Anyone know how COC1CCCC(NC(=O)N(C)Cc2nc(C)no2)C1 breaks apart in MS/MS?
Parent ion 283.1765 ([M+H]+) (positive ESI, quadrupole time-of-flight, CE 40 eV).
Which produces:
76.040  246, 77.039  59 <C6H5+>, 79.055  252 <C6H7+>, 81.071  1000 <C6H9+>, 83.025  319 <C3H3N2O+>, 85.040  470 <C3H5N2O+>, 88.041  36, 113.097  27 <C7H13O+>, 114.056  33 <C5H8NO2+>, 128.082  99 <C5H10N3O+>, 156.103  79 <C8H14NO2+>
Collision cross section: 166.3
